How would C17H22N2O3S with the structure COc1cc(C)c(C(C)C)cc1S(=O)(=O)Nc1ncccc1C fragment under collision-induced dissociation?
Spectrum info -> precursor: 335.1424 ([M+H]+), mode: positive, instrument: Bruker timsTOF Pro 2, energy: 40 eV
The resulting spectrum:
> 30 %: 105.070 [C8H9+] 121.065 [C8H9O+]. 5–30 %: 77.039 [C6H5+] 79.054 91.055 [C7H7+] 93.070 [C7H9+] 107.086 108.069 [C6H8N2+] 109.066 133.065 133.102 [C10H13+] 135.081 148.089 [C10H12O+] 149.096 [C10H13O+] 151.112 [C10H15O+] 179.107 227.118. ≤ 5 %: 212.095.
Ion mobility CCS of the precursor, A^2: 180.1
